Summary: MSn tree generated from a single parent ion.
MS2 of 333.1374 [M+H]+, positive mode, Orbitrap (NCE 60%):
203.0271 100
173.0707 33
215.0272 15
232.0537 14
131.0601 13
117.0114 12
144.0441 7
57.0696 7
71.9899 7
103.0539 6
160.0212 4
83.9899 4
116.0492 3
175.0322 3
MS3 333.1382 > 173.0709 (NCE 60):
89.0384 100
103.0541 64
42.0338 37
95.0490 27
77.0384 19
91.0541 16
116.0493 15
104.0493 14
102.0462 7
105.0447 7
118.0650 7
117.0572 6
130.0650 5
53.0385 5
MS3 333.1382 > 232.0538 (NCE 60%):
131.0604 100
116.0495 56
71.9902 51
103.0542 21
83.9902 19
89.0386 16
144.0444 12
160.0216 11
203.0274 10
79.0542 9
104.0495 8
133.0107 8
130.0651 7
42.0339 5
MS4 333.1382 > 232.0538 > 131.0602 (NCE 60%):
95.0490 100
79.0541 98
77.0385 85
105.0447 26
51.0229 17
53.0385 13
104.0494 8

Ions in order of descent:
C16H21N4O2S+ -(C6H12N2OS)-> C10H9N2O+
C16H21N4O2S+ -(C5H11NO)-> C11H10N3OS+
1. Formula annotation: C16H20N4O2S
2. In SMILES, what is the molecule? CC(C)(C)NC(=O)CSc1nc(=O)c(-c2ccccc2)c(N)[nH]1
